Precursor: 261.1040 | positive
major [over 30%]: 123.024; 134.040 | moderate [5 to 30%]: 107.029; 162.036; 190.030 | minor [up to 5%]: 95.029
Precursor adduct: [M+H]+
Molecular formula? C14H13FN2O2
Label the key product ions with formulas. 190.030 C10H5FNO2+; 162.036 C9H5FNO+; 134.040 C8H5FN+
Propose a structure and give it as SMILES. CC1CN(C(=O)c2ncoc2-c2ccccc2F)C1
Which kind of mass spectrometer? Bruker timsTOF Pro 2
Which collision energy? 40 eV
CCS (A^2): 151.0
